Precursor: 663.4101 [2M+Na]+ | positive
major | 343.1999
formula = C18H28N2O3
fragments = 343.1999 C18H28N2NaO3+
instrument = Bruker timsTOF Pro 2
collision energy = 40 eV
ccs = 264.8
